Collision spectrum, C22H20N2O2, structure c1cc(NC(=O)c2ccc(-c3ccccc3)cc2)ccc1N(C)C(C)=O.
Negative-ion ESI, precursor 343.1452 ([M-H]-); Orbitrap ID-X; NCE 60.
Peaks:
41.9980   0.15 (CNO-), 104.0375   0.04, 119.0607   0.04 (C7H7N2-), 147.0558   0.46 (C8H7N2O-), 159.0194   0.18, 174.0430   0.03 (C9H6N2O2-), 189.0662   0.06 (C10H9N2O2-), 299.1189   0.09 (C20H15N2O-), 313.0983   1.00 (C20H13N2O2-), 343.1457   0.05
